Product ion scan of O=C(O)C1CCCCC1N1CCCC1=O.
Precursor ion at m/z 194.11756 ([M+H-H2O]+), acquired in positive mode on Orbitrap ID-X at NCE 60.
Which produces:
(109.06449,0.10) <C7H9O+>,
(95.04886,0.02) <C6H7O+>,
(86.05976,0.06) <C4H8NO+>,
(81.06958,1.00) <C6H9+>,
(79.05391,0.56) <C6H7+>,
(69.03316,0.03) <C4H5O+>,
(65.03833,0.02) <C5H5+>,
(53.03838,0.10) <C4H5+>,
(41.03847,0.04) <C3H5+>
